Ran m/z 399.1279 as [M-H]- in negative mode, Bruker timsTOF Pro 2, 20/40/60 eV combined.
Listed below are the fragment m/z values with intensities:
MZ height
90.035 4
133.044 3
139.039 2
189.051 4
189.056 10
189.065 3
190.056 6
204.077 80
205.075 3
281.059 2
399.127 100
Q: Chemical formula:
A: C20H18F2N4O3
Q: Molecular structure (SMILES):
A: c12cc(F)c(F)cc1CN(C(=O)c1cnc3c(c1C)c(=O)n(C)c(=O)n3C)CC2
